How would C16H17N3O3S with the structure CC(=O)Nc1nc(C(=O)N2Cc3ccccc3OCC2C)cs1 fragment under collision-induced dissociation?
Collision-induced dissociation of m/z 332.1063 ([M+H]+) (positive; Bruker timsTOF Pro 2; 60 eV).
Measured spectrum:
Peak: 71.991 / 2
Peak: 83.990 / 4 = C3H2NS+
Peak: 99.001 / 14 = C3H3N2S+
Peak: 126.012 / 100 = C4H4N3S+
Peak: 126.996 / 34 = C4H3N2OS+
Peak: 168.023 / 11 = C6H6N3OS+
Peak: 169.007 / 3 = C6H5N2O2S+
Peak: 184.055 / 3 = C7H10N3OS+
Ion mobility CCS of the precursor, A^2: 174.9
